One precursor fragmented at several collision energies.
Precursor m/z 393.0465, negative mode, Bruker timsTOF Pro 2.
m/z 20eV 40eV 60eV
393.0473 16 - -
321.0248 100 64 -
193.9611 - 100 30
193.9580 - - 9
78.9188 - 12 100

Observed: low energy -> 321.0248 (C14H14BrN2O2-) base peak; high energy -> 78.9188 (Br-) base peak.
Adduct: [M-H]-
Formula: C17H19BrN2O4
Smiles: c1cc2[nH]c(C(=O)N(CCC(=O)O)C3CCOCC3)cc2cc1Br
